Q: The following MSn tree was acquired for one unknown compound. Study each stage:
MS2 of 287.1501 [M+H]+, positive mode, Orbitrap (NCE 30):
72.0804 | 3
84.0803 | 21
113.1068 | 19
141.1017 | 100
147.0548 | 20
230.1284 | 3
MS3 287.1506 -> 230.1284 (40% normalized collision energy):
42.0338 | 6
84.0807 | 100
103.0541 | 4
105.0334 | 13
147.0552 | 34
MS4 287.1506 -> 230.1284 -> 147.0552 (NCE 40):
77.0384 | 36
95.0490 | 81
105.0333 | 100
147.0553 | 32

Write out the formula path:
C15H19N4O2+ -(C2H3NO)-> C13H16N3O+ -(C5H9N)-> C8H7N2O+
1. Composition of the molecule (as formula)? C15H18N4O2
2. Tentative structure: n1nc(CNC2C(=O)NCC2(C)C)oc1-c1ccccc1
3. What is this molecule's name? 4,4-dimethyl-3-{[(5-phenyl-1,3,4-oxadiazol-2-yl)methyl]amino}pyrrolidin-2-one
